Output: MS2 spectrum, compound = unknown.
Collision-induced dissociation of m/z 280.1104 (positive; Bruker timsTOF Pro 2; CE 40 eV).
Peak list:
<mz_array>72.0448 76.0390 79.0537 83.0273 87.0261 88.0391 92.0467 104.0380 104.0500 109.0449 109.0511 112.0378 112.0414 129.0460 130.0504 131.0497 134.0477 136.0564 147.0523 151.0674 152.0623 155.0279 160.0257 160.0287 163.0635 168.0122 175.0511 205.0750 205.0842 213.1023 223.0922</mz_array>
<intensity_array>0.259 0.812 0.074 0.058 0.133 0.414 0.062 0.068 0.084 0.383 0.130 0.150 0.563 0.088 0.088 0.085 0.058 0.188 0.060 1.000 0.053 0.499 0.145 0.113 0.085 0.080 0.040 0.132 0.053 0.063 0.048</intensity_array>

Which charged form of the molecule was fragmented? [M+H]+. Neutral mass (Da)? 279.1019. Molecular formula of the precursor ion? C13H15FN3O3+. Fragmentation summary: 151.0674 C8H8FN2+, 109.0449 C7H6F+, 88.0391 C3H6NO2+, 76.0390 C2H6NO2+, 72.0448 C3H6NO+. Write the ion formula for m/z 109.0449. C7H6F+. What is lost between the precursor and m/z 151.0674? C5H7NO3. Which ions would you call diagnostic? 109.0449 = fluorobenzyl. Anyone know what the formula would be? C13H14FN3O3. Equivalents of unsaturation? 8. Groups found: amide; alcohol; benzene ring; aryl fluoride. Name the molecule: N-{2-[3-(3-fluoro-4-methylphenyl)-1,2,4-oxadiazol-5-yl]ethyl}-2-hydroxyacetamide. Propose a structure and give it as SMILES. Cc1ccc(-c2noc(CCNC(=O)CO)n2)cc1F.
